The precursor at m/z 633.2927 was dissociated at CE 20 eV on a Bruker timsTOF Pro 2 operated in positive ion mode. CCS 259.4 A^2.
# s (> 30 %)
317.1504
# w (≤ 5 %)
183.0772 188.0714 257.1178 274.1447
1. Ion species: [2M+H]+
2. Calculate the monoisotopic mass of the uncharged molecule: 316.1423
3. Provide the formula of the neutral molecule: C17H20N2O4
4. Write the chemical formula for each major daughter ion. 317.1504 C17H21N2O4+, 183.0772 C8H11N2O3+
5. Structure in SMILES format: C=CCOc1ccc(C2NC(=O)NC(C)=C2C(=O)OCC)cc1
6. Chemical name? ethyl 6-methyl-2-oxo-4-[4-(prop-2-en-1-yloxy)phenyl]-1,2,3,4-tetrahydropyrimidine-5-carboxylate
